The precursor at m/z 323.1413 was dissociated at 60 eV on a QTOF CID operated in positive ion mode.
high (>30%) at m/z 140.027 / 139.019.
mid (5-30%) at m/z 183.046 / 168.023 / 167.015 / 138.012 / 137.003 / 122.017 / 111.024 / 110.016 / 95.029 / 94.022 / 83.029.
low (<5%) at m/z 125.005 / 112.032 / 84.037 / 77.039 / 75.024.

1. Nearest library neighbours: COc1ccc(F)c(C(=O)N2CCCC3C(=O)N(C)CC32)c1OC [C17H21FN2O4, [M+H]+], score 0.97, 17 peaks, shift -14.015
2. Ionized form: [M+H]+
3. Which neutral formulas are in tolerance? C16H19FN2O4 (+3.5 ppm), C14H21F3N2OS (+4.2 ppm), C9H22N8OS2 (-5.5 ppm), C11H22N4O5S (+9.1 ppm); 48 CHNOPSFCl formulas within 10 ppm
4. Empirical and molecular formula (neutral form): C16H19FN2O4
5. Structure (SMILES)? COc1ccc(F)c(C(=O)N2CCCC3C(=O)NCC32)c1OC
6. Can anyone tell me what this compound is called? (4aR,7aS)-1-(6-fluoro-2,3-dimethoxybenzoyl)-octahydro-1H-pyrrolo[3,4-b]pyridin-5-one
